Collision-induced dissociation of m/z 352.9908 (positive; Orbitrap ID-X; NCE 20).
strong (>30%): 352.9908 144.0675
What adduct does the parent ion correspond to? [M+H]+
Neutral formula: C15H10Cl2N2O2S
SMILES: O=S(=O)(Nc1cccc2cccnc12)c1ccc(Cl)c(Cl)c1
So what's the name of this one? 3,4-dichloro-N-(8-quinolinyl)benzenesulfonamide
